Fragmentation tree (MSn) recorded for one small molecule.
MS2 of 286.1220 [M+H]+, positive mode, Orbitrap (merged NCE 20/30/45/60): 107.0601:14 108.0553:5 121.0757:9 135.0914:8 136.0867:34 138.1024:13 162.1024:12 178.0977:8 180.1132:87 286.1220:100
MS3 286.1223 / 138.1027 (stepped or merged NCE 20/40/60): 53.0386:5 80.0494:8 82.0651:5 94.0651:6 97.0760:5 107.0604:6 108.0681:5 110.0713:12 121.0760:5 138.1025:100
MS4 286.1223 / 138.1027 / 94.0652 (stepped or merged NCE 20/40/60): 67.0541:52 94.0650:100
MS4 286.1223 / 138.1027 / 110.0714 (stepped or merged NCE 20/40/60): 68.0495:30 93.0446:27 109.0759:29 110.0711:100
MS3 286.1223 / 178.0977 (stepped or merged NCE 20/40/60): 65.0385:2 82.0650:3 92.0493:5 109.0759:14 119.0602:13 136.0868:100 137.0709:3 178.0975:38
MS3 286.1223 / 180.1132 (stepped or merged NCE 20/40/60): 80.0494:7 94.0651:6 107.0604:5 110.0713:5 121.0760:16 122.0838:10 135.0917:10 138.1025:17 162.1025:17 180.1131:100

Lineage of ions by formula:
C12H20N3O3S+, minus C5H8O3S gives C7H12N3+, minus CH4N2 gives C6H8N+
C12H20N3O3S+, minus C5H8O3S gives C7H12N3+, minus C2H4 gives C5H8N3+
C12H20N3O3S+, minus C3H8O2S gives C9H12N3O+
C12H20N3O3S+, minus C3H6O2S gives C9H14N3O+
Assigned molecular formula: C12H19N3O3S
Write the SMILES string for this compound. CC(C)S(=O)(=O)CC(=O)Nc1c2c(nn1C)CCC2
